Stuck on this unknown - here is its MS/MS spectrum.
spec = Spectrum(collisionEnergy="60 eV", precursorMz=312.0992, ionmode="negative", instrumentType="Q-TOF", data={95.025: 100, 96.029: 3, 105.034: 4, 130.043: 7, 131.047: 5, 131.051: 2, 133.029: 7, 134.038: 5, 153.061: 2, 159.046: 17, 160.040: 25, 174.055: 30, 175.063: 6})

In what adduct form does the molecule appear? [M-H]-
Provide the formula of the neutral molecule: C16H15N3O4
Structure, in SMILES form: COc1cccc2cc(C(C)NC(=O)c3ccc(=O)[nH]n3)oc12
Annotated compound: N-[1-(7-methoxy-1-benzofuran-2-yl)ethyl]-6-oxo-1,6-dihydropyridazine-3-carboxamide
